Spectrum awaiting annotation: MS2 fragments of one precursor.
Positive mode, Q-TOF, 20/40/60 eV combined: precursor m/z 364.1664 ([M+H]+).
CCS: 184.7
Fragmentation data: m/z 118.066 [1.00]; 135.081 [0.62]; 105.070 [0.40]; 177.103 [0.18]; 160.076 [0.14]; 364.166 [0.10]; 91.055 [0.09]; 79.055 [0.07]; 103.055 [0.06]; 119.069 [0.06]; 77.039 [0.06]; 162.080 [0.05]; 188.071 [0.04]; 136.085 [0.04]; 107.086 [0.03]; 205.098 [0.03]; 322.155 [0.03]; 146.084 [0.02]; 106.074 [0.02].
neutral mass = 363.1583
precursor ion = C21H22N3O3+
formula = C21H21N3O3
smiles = COc1ccc(C)cc1Cc1noc(C2Cc3ccccc3N2C(C)=O)n1
